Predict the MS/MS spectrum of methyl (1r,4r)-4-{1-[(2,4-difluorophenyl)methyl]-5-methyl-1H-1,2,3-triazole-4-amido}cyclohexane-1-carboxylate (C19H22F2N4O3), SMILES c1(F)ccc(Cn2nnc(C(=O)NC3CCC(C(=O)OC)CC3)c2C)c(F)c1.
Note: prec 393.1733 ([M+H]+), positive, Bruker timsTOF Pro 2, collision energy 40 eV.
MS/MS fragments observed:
79.0543: 0.031 C6H7+, 81.0700: 0.292 C6H9+, 109.0651: 0.039 C7H9O+, 127.0359: 1.000 C7H5F2+, 139.0361: 0.049, 180.0628: 0.038, 236.0635: 0.083 C11H8F2N3O+
Collision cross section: 200.8
